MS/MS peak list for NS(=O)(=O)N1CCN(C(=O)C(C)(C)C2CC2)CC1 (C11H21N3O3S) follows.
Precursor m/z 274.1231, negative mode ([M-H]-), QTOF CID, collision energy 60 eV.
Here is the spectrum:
77.9647 | 100 (NO2S-) / 78.9723 | 58 (HNO2S-) / 79.9796 | 23 (H2NO2S-)
